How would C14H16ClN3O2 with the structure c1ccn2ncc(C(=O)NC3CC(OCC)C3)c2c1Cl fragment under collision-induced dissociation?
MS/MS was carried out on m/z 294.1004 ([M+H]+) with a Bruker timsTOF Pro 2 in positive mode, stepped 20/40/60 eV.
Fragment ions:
M/Z        I(rel) [%]
---------------------
116.0374   5
123.9955   9
151.0065   10
179.0014   100
CCS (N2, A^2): 162.8
